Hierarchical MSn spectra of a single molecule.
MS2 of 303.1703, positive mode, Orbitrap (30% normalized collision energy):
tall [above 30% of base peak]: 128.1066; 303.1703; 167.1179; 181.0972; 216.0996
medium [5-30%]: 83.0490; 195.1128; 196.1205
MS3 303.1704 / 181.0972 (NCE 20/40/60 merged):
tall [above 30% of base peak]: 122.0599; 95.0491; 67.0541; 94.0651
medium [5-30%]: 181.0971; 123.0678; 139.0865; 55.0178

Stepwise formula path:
C17H23N2O3+, minus C8H10O gives C9H13N2O2+
{"adduct": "[M+H]+", "formula": "C17H22N2O3", "smiles": "Cc1ccccc1OCC(=O)NN=C1CC(=O)CC(C)(C)C1"}
